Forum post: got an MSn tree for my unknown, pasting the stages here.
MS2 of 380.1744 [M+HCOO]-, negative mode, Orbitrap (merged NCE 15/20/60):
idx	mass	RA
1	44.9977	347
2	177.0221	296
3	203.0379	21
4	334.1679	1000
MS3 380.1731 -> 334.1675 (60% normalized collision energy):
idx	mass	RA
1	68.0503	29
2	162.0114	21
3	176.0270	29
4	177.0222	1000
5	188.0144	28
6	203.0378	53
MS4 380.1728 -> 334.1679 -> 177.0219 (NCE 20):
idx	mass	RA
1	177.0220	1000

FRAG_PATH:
C19H27ClN3O3- -(CH2O2)-> C18H25ClN3O- -(C9H19NO)-> C9H6ClN2-
Formula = C18H26ClN3O
Class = Aminoquinolines and derivatives
Smiles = CCN(CCO)CCCC(C)Nc1ccnc2cc(Cl)ccc12
Name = Hydroxychloroquine
